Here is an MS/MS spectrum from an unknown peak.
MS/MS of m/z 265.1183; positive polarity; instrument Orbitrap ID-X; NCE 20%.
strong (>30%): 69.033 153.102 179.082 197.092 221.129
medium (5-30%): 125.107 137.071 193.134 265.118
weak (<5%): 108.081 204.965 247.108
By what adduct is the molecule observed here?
[M+H]+
Suggest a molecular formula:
C13H16N2O4
Annotated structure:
O=C(O)c1ncoc1C1CCCN(C(=O)C2CC2)C1
